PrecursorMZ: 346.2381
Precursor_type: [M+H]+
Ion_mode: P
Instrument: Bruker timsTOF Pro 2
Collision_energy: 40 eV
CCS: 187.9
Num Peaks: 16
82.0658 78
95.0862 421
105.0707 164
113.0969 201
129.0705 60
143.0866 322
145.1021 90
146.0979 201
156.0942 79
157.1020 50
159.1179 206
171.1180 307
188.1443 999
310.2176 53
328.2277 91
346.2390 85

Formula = C21H31NO3
Smiles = CCC1OCCCC1C(=O)N1CCC(O)(Cc2cccc(C)c2)CC1
